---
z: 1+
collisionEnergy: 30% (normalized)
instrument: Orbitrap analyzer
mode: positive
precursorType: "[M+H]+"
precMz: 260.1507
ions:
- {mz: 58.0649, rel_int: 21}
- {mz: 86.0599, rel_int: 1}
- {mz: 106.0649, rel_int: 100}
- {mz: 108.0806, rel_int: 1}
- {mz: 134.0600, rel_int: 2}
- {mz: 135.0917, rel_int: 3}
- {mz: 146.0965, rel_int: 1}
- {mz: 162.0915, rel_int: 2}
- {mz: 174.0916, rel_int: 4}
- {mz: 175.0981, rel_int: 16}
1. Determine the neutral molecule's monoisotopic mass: 259.1433
2. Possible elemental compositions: C13H17N5O (+0.4 ppm), C13H25NS2 (+2.2 ppm), C10H18FN5O2 (-4.0 ppm)
3. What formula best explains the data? C13H17N5O
4. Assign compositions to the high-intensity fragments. 175.0981 C9H11N4+; 106.0649 C7H8N+; 58.0649 C3H8N+
5. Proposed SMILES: CC(CN)C(=O)Nc1cccc(Cn2cncn2)c1
